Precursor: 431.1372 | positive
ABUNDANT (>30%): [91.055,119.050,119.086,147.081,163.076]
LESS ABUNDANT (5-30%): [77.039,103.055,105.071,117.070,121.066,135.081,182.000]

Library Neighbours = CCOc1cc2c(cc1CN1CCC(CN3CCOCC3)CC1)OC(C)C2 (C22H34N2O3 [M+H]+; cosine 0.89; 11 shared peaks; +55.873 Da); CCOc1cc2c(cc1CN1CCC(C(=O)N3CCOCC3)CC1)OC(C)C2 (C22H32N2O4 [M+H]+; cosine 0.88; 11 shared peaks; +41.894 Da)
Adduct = [M+H]+
Neutral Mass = 430.1295
Formula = C22H23ClN2O5
Smiles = c1(Cl)ccc2c(c1)oc(=O)n2CCC(=O)NCc1cc2c(cc1OCC)CC(C)O2
Instrument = Bruker timsTOF Pro 2
Collision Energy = 60 eV
Ccs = 278.6
